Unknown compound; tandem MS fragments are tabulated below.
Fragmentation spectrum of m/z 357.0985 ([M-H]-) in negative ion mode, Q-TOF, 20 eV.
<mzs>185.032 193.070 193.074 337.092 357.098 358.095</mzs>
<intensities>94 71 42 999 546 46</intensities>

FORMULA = C15H14F4N4O2
GROUPS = amide, benzene ring, trifluoromethyl, aryl fluoride
SMILES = O=C(NCC1CCOC1c1ncn[nH]1)c1cc(C(F)(F)F)ccc1F
